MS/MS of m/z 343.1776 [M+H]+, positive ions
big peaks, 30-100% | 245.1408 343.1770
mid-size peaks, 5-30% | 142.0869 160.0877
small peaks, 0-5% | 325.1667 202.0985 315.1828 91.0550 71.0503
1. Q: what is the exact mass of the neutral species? 342.1692
2. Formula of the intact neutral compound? C18H22N4O3
3. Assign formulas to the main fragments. 325.1667 C18H21N4O2+, 245.1408 C13H17N4O+, 202.0985 C11H12N3O+, 160.0877 C9H10N3+, 142.0869 C7H12NO2+
4. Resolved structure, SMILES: O=C(C1CCCO1)N1CCOCC1c1ncn(Cc2ccccc2)n1
5. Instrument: Bruker timsTOF Pro 2
6. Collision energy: 20 eV
